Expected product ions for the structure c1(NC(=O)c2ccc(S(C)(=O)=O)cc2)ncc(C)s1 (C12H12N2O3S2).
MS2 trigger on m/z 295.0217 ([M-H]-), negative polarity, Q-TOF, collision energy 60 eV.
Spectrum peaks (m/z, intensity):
w ≤ 5 %: 139.9929 [C6H4O2S-]. m 5–30 %: 101.0271 [C7H3N-] 112.0103 [C4H4N2S-]. s > 30 %: 144.0330.
Ion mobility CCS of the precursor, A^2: 168.8
